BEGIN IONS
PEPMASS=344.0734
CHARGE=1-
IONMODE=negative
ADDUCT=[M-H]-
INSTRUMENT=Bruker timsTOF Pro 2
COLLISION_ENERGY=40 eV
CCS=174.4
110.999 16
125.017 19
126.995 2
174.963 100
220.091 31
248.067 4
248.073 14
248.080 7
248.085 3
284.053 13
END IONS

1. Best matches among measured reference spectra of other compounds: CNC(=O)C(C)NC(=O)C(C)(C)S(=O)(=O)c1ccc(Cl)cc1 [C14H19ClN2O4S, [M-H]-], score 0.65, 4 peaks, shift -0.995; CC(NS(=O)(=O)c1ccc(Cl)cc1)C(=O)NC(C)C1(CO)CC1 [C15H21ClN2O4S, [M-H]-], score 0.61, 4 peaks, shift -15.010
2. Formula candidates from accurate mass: C13H14ClF2N5O2 (+0.8 ppm), C15H20ClNO4S (+1.5 ppm), C18H13F2NO4 (-1.7 ppm), C13H23Cl2FNO2P (-6.0 ppm), C11H22Cl2N3O3P (+9.0 ppm); 91 CHNOPSFCl formulas within 10 ppm
3. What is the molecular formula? C15H20ClNO4S
4. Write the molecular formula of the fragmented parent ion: C15H19ClNO4S-
5. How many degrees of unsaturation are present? 6
6. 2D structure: COC(=O)C1(NS(=O)(=O)c2cccc(Cl)c2)CCCCCC1
